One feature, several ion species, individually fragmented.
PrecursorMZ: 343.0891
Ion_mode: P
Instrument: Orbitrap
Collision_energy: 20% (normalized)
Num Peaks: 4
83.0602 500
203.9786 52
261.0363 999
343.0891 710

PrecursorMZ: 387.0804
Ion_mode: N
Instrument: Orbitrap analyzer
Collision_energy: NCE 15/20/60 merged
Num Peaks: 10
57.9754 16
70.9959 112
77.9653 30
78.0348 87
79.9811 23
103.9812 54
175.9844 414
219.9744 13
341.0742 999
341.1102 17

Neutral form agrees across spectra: 342.0818 from 343.0891 as [M+H]+, 342.0822 from 387.0804 as [M+HCOO]-.
1. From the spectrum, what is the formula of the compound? C13H18N4O3S2
2. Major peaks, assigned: from the [M+H]+ precursor, 261.0363 C9H13N2O3S2+; 203.9786 C6H6NO3S2+; 83.0602 C4H7N2+
3. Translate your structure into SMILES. C(CCNC(=O)c1sc(S(N)(=O)=O)cc1C)n1ccnc1C
